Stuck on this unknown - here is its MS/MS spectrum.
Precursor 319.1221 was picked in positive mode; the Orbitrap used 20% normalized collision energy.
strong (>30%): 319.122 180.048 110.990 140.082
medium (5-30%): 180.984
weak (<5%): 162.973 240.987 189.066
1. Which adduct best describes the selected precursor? [M+H]+
2. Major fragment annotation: 180.048 C9H10NOS+, 140.082 C6H10N3O+, 110.990 C5H3OS+
3. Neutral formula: C15H18N4O2S
4. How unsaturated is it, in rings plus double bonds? 9
5. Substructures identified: amide, pyrrolidine, thiophene
6. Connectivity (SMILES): CN(C)c1cncc(OC2CCN(C(=O)c3cccs3)C2)n1
